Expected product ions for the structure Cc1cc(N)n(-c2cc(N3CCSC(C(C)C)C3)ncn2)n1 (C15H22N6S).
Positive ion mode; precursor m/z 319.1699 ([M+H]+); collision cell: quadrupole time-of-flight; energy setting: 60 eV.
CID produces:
203.1048 100
135.0671 33
95.0479 29
123.0671 25
147.0669 25
108.0558 23
122.0593 21
149.0813 20
139.0331 19
162.0799 18
98.0716 17
148.0726 16
121.0555 15
93.0452 14
81.0449 13
175.0904 12
CCS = 178.0
